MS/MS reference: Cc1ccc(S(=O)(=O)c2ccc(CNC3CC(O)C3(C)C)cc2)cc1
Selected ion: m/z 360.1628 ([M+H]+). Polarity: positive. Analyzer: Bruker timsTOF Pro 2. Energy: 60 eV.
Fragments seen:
MAJOR	77.039 [C6H5+]; 89.039 [C7H5+]; 91.055 [C7H7+]; 111.027 [C6H7S+]; 139.022 [C7H7OS+]
MODERATE	67.055 [C5H7+]; 79.055 [C6H7+]; 81.070 [C6H9+]
Ion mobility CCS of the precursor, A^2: 200.6
